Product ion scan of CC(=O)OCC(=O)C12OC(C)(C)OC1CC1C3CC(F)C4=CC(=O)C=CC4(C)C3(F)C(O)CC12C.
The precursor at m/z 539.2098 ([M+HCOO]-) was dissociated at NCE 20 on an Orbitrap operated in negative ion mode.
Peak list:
• 44.998: 40 = CHO2-
• 355.134: 32
• 375.140: 100
• 473.196: 16 = C26H30FO7-
• 539.208: 27
